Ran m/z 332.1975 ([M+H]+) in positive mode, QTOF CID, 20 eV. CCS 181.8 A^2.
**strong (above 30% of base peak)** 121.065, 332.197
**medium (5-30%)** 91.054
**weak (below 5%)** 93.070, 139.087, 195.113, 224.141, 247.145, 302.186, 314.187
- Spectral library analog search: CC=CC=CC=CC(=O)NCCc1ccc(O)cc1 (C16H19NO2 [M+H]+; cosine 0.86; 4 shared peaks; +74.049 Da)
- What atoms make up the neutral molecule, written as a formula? C18H25N3O3
- Product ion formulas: 195.113 C10H15N2O2+; 121.065 C8H9O+; 91.054 C7H7+
- Substructures: methoxy; secondary amine; benzene ring; pyrazole
- Putative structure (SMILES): COCCn1cc(C2OCCC2NCc2ccccc2OC)cn1
